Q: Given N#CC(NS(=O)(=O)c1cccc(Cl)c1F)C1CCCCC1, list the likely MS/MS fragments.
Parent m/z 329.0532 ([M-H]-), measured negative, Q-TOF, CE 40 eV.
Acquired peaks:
'128.9904': 100 "C6H3ClF-", '302.0406': 91 "C13H14ClFNO2S-", '192.9526': 20 "C6H3ClFO2S-", '175.0932': 16, '151.9916': 9, '218.0743': 6, '238.0811': 4, '64.9694': 4 "HO2S-", '182.0969': 4, '211.0716': 3 "C10H12FN2S-", '155.0903': 3, '82.9595': 3, '176.0281': 2
Collision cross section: 171.4
